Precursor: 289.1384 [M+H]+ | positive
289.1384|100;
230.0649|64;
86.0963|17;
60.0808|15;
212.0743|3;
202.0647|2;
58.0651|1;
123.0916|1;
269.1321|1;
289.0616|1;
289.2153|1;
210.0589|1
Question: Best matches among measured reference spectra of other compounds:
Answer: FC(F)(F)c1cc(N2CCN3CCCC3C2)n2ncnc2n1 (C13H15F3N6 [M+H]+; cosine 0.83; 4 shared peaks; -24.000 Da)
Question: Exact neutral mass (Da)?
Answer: 288.1310
Question: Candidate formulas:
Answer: C11H15F3N6 (+0.3 ppm), C10H22F2N2O3S (-2.8 ppm), C10H19F3N2O4 (+5.0 ppm); 14 CHNOPSFCl formulas within 5 ppm
Question: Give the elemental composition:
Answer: C11H15F3N6
Question: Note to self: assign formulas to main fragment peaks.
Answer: 230.0649 C8H7F3N5+; 86.0963 C5H12N+; 60.0808 C3H10N+
Question: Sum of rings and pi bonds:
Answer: 6
Question: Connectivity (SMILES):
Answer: CCN(C)CCNc1ccc2nnc(C(F)(F)F)n2n1
Question: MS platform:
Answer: Orbitrap ID-X
Question: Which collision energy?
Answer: 20% (normalized)
